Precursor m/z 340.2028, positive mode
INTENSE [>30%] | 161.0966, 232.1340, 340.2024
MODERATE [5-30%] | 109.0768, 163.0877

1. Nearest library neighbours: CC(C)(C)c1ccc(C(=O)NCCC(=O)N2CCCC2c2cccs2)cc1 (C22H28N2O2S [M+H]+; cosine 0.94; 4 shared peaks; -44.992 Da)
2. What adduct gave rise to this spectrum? [M+H]+
3. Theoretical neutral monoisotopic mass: 339.1947
4. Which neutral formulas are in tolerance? C11H27FN7O2P (+2.2 ppm), C20H25N3O2 (+2.5 ppm), C15H25F4N3O (+6.3 ppm); 29 CHNOPSFCl formulas within 10 ppm
5. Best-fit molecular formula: C20H25N3O2
6. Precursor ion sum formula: C20H26N3O2+
7. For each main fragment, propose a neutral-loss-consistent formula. 232.1340 C14H18NO2+, 161.0966 C11H13O+, 109.0768 C6H9N2+
8. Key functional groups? amide; benzene ring; pyridine
9. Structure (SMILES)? CC(C)(C)c1ccc(C(=O)NCCC(=O)NCc2ccncc2)cc1
10. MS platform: Bruker timsTOF Pro 2
11. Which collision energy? 20 eV
12. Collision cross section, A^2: 180.6
